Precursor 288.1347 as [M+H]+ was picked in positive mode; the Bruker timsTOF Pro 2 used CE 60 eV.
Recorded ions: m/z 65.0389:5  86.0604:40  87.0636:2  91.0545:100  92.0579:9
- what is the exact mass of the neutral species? 287.1270
- Proposed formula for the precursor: C15H18N3O3+
- Ion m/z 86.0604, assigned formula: C4H8NO+
- Informative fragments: 91.0545 = benzyl/tropylium
- Which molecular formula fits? C15H17N3O3
- Best-matching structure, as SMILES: C1(c2noc(C)n2)COCCN1C(=O)Cc1ccccc1
